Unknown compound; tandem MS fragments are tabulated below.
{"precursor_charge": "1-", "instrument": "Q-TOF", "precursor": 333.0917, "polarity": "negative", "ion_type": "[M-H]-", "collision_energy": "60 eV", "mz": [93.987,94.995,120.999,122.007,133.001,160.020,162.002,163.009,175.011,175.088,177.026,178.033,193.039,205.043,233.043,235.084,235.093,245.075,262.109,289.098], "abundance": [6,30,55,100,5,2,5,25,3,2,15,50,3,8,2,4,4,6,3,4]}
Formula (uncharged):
C16H18N2O4S
Please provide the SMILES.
CC1Sc2ccc(C(=O)N3CCCC(C(=O)O)C3)cc2NC1=O
